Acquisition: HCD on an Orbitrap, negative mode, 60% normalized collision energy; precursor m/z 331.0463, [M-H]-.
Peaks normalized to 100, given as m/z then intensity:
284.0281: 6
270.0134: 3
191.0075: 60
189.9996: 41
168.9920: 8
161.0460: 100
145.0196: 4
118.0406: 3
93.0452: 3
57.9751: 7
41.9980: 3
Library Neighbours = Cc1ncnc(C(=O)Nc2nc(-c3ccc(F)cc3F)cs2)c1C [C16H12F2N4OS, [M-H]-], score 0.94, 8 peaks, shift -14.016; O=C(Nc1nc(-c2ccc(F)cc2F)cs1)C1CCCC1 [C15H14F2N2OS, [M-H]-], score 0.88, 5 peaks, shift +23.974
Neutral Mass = 332.0543
Formula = C15H10F2N4OS
Fragments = 284.0281 C14H7FN3OS-, 191.0075 C9H4FN2S-, 189.9996 C9H3FN2S-
Smiles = Cc1cncc(C(=O)Nc2nc(-c3ccc(F)cc3F)cs2)n1
Name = N-[4-(2,4-Difluorophenyl)-1,3-thiazol-2-yl]-6-methylpyrazine-2-carboxamide
